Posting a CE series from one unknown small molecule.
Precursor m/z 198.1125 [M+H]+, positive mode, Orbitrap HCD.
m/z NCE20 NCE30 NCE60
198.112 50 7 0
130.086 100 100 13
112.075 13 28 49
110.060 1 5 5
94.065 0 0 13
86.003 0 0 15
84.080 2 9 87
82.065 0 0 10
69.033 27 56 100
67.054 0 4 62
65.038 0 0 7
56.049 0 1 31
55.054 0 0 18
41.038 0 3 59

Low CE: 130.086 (C6H12NO2+) most intense. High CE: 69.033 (C4H5O+) most intense.
Q: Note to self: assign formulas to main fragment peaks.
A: 130.086 C6H12NO2+; 112.075 C6H10NO+; 94.065 C6H8N+; 84.080 C5H10N+; 82.065 C5H8N+; 69.033 C4H5O+; 67.054 C5H7+; 56.049 C3H6N+
Q: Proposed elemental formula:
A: C10H15NO3
Q: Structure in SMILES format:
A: O=C(O)C1CCN(C(=O)C2CC2)CC1
